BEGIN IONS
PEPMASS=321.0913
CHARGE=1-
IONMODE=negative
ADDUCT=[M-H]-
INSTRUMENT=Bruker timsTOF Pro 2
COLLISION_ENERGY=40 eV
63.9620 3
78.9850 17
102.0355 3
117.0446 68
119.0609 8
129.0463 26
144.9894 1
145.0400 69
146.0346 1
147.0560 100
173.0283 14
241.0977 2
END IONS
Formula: C15H18N2O4S
Smiles: CS(=O)(=O)CC1(CC(=O)N2CC(=O)Nc3ccccc32)CC1
Name: 4-{2-[1-(methanesulfonylmethyl)cyclopropyl]acetyl}-1,2,3,4-tetrahydroquinoxalin-2-one
